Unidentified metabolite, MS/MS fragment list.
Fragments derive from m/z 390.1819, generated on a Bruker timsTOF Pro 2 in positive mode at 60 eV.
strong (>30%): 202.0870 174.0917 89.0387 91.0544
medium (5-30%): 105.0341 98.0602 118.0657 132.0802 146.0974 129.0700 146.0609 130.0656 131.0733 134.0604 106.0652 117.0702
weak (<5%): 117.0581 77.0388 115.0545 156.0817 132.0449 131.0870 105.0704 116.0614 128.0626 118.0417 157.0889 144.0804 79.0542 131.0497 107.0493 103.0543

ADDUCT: [M+H]+
NEUTRAL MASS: 389.1739
PRECURSOR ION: C23H24N3O3+
FRAGMENTS: 202.0870 C12H12NO2+, 174.0917 C11H12NO+, 105.0341 C7H5O+, 91.0544 C7H7+, 89.0387 C7H5+
DIAGNOSTIC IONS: 105.0341 = benzoyl, 91.0544 = benzyl/tropylium
FORMULA: C23H23N3O3
RDBE: 14
GROUPS: amide; lactam; benzene ring; pyrrolidine
NAME: 1'-{4-[(2-oxopyrrolidin-1-yl)methyl]benzoyl}-1,2-dihydrospiro[indole-3,3'-pyrrolidin]-2-one
SMILES: O=C1CCCN1Cc1ccc(C(=O)N2CCC3(C2)C(=O)Nc2ccccc23)cc1
